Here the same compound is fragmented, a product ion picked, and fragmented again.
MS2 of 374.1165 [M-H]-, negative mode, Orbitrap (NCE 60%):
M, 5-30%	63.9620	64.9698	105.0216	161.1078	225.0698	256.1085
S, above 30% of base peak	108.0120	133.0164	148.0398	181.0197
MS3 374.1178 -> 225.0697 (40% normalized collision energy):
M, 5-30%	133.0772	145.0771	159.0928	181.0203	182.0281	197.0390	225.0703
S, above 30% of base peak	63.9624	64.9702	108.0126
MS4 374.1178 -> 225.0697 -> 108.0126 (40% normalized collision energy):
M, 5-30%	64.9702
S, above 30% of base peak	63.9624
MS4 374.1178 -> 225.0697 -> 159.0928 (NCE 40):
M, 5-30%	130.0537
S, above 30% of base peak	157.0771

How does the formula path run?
C18H20N3O4S- -(C8H7NO2)-> C10H13N2O2S- -(C8H7N)-> C2H6NO2S-
C18H20N3O4S- -(C8H7NO2)-> C10H13N2O2S- -(H2O2S)-> C10H11N2-
Q: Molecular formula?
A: C18H21N3O4S
Q: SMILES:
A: CCNS(=O)(=O)c1ccc2c(c1)N(C(=O)Cc1ccc(OC)cn1)CC2
